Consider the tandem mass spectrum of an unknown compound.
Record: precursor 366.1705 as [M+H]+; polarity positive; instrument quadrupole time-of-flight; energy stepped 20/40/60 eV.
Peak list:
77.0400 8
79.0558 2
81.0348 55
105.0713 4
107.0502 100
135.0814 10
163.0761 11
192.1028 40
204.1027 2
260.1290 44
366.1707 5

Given [M+H]+, one obtains M = 366.1705 - 1.0073 = 365.1632 Da.
My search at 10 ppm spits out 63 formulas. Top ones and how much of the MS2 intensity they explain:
C15H23N7O2S -0.5 ppm, 100%
C22H23NO4 +1.4 ppm, 100%
C19H24FNO5 -1.7 ppm, 100%
C12H21F2N7O4 +2.5 ppm, 100%
C17H24ClN5O2 +3.8 ppm, 100%
Result: C22H23NO4 (+1.4 ppm, RDBE 12). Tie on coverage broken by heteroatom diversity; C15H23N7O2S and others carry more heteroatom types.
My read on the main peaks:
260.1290 C15H18NO3+, loss of C7H6O
192.1028 C11H14NO2+, loss of C11H10O2
163.0761 C10H11O2+, loss of C12H13NO2
135.0814 C9H11O+, loss of C13H13NO3
107.0502 C7H7O+, loss of C15H17NO3; hydroxybenzyl
105.0713 C8H9+, loss of C14H15NO4
81.0348 C5H5O+, loss of C17H19NO3
77.0400 C6H5+, loss of C16H19NO4; phenyl
Candidate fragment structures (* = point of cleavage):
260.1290 *N(Cc1ccco1)C(=O)COc1cc(C)ccc1C
163.0761 *C(=O)COc1cc(C)ccc1C
135.0814 *COc1cc(C)ccc1C
107.0502 *Cc1ccc(O)cc1
The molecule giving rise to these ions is Cc1ccc(C)c(OCC(=O)N(Cc2ccc(O)cc2)Cc2ccco2)c1 (C22H23NO4).
